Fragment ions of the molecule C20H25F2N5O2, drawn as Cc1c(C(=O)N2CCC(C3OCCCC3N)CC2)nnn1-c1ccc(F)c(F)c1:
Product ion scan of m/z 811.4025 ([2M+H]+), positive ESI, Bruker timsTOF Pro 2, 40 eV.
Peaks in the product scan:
168.140 2
183.149 13
185.162 3
406.205 100
Ion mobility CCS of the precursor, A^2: 276.9
